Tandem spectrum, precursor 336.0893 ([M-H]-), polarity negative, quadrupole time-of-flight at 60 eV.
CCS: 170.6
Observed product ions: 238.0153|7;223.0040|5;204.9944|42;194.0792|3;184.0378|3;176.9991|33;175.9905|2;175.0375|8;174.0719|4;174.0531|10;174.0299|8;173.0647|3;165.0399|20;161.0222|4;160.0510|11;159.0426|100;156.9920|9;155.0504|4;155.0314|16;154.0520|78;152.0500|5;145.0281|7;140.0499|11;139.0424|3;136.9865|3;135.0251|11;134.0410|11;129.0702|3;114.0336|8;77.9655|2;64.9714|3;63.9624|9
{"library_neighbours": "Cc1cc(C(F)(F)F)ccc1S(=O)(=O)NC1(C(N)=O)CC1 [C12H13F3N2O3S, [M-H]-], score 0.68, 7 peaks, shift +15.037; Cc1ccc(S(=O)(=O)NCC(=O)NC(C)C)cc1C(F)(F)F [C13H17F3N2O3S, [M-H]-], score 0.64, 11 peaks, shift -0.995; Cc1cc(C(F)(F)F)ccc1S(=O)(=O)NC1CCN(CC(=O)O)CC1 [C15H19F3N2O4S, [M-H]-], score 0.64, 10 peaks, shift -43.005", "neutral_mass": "337.0959", "candidate_formulas": "C17H20FNOS2 (-1.4 ppm), C14H18F3NO3S (+1.9 ppm), C10H20ClF3N3O2P (+9.5 ppm); 78 CHNOPSFCl formulas within 10 ppm", "formula": "C14H18F3NO3S", "precursor_ion": "C14H17F3NO3S-", "smiles": "Cc1cc(C(F)(F)F)ccc1S(=O)(=O)NC1CCCOCC1"}
